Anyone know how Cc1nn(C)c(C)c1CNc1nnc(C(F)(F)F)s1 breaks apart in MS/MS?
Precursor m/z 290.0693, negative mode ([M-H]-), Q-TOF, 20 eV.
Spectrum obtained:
109.002 ... 8; 138.971 ... 15; 166.978 ... 55; 167.985 ... 100; 290.070 ... 59
CCS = 163.1
